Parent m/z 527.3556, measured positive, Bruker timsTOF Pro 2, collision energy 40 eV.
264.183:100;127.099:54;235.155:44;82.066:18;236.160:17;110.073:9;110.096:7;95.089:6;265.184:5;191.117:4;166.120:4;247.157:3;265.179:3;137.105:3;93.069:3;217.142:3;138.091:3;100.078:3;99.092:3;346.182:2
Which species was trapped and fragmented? [2M+H]+. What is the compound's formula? C13H21N5O. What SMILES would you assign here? CCn1cc(CNC(=O)C2NCC23CCCC3)nn1.
